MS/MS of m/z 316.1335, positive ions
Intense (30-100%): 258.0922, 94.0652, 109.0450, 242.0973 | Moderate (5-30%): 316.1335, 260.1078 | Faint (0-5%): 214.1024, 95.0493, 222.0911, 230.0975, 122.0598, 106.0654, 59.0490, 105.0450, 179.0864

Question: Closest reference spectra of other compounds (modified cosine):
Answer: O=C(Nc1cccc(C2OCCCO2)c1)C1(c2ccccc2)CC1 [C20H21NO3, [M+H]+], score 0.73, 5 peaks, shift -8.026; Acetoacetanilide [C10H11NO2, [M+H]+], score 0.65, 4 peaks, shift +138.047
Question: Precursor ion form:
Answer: [M+H]+
Question: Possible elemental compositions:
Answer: C13H19ClFN5O (0.0 ppm), C13H18F5NO2 (+1.4 ppm), C18H18FNO3 (-2.7 ppm); 23 CHNOPSFCl formulas within 5 ppm
Question: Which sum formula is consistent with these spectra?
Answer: C18H18FNO3
Question: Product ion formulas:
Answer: 258.0922 C15H13FNO2+; 109.0450 C7H6F+; 94.0652 C6H8N+
Question: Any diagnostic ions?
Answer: 109.0450 = fluorobenzyl
Question: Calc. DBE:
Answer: 10
Question: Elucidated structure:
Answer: O=C(Cc1ccc(F)cc1)Nc1cccc(C2OCCCO2)c1
Question: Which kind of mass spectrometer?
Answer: Orbitrap ID-X
Question: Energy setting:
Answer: merged NCE 15/20/30/60
